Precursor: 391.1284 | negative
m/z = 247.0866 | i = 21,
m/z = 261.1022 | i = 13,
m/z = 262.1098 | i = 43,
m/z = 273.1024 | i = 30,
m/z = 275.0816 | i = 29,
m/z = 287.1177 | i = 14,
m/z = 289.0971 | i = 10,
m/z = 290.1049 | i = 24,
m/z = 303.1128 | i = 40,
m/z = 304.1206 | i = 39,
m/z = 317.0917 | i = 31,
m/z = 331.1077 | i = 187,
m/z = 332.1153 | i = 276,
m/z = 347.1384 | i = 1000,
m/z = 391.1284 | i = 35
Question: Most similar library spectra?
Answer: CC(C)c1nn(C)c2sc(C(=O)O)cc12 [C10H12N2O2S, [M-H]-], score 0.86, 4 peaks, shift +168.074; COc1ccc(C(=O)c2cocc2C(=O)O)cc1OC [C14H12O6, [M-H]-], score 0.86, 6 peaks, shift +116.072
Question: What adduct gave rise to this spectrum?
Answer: [M-H]-
Question: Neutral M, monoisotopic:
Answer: 392.1372
Question: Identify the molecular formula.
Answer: C22H20N2O5
Question: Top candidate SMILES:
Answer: CCc1c2c(nc3ccc(O)cc13)-c1cc3c(c(=O)n1C2)COC(=O)C3(O)CC
Question: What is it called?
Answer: 7-Ethyl-10-hydroxycamptothecin
Question: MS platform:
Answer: Orbitrap ID-X, MSn scans merged into one pseudo-MS2
Question: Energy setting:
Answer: merged NCE 15/20/30/40/60
